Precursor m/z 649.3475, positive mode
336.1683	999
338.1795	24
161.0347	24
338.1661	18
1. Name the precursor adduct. [2M+Na]+
2. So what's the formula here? C18H23N3O2
3. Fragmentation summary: 336.1683 C18H23N3NaO2+
4. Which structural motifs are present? amide, nitrile
5. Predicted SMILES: n1coc(C)c1C(=O)N(CCC#N)C12CC3CC(CC(C3)C1)C2
6. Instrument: Bruker timsTOF Pro 2
7. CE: stepped 20/40/60 eV
8. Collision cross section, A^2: 254.1
